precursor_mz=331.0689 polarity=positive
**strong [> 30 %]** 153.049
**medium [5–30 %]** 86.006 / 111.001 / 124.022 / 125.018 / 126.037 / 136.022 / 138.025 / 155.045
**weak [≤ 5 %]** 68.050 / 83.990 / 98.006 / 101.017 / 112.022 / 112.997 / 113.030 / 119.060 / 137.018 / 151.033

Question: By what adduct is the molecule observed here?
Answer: [M+H]+
Question: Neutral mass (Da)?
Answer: 330.0609
Question: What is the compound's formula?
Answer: C15H14N4OS2
Question: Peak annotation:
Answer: 153.049 C7H9N2S+, 138.025 C6H6N2S+, 111.001 C4H3N2S+
Question: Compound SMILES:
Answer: O=C(Nc1nc2ccccc2s1)C1CCCN1c1nccs1
Question: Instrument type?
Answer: Bruker timsTOF Pro 2
Question: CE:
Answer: 60 eV
Question: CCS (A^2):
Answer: 173.3
